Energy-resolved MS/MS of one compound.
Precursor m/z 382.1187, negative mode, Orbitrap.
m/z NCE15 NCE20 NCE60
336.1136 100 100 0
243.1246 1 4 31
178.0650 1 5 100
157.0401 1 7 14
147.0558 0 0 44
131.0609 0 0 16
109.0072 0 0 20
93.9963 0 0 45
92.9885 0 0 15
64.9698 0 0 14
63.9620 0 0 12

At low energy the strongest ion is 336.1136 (C14H18N5O3S-), but at high energy 178.0650 (C5H12N3O2S-) outgrows it.
1. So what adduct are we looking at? [M+HCOO]-
2. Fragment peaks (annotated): 336.1136 C14H18N5O3S-, 243.1246 C13H15N4O-, 178.0650 C5H12N3O2S-, 131.0609 C8H7N2-, 109.0072 CH5N2O2S-, 93.9963 CH4NO2S-, 92.9885 CH3NO2S-, 64.9698 HO2S-
3. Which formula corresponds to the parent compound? C14H19N5O3S
4. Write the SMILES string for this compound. CNS(=O)(=O)N1CCN(C(=O)Cc2c[nH]c3ncccc23)CC1
